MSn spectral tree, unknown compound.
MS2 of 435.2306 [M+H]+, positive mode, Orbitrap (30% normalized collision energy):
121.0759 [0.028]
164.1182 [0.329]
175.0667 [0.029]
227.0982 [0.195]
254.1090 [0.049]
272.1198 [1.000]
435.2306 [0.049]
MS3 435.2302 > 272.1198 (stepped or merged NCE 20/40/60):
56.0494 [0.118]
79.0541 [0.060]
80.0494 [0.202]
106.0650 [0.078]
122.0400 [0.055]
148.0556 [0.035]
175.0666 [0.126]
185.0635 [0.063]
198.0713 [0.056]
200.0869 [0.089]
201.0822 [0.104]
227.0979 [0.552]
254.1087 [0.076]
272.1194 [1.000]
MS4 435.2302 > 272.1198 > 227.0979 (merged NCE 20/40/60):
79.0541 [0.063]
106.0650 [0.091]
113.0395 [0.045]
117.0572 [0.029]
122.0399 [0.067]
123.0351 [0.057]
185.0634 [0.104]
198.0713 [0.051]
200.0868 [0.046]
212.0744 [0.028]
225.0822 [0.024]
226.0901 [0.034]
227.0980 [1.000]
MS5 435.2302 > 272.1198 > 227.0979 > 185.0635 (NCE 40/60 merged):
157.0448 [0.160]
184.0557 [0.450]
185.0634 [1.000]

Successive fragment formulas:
C24H28FN6O+ -(C9H13N3)-> C15H15FN3O+ -(CH3NO)-> C14H12FN2+ -(C2H4N)-> C12H8FN+
{"formula": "C24H27FN6O", "name": "1-[1-(3-FLUOROPHENYL)-5-(PIPERIDIN-4-YL)-1H-PYRAZOLE-4-CARBONYL]-4-(PYRIDIN-2-YL)PIPERAZINE", "smiles": "O=C(c1cnn(-c2cccc(F)c2)c1C1CCNCC1)N1CCN(c2ccccn2)CC1"}
